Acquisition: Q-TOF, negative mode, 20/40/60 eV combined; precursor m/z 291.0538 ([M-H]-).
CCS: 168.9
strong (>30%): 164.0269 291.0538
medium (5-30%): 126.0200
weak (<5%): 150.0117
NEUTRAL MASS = 292.0615
CANDIDATE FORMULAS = C14H13ClN2O3 (-1.3 ppm), C6H15Cl2FN6O2 (-2.3 ppm), C9H16ClF3N2OS (-4.5 ppm), C10H14FN2O5P (-4.7 ppm), C10H17ClN4S2 (+9.5 ppm); 59 CHNOPSFCl formulas within 10 ppm
FORMULA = C14H13ClN2O3
PRECURSOR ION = C14H12ClN2O3-
SMILES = Cn1c(C(=O)NC2(C(=O)O)CC2)c(Cl)c2ccccc21
